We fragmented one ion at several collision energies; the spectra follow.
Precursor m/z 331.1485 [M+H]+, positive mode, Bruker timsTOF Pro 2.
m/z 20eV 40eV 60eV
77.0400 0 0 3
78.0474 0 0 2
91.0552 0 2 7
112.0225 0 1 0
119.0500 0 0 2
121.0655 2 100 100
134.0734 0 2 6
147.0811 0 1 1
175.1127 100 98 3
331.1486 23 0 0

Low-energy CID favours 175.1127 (C12H15O+), whereas high-energy CID favours 121.0655 (C8H9O+).
For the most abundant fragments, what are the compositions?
175.1127 C12H15O+, 121.0655 C8H9O+
Which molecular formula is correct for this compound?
C18H22N2O2S
Inferred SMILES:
c1(OC)ccc(C2(C(=O)NCc3nc(C)cs3)CCCC2)cc1
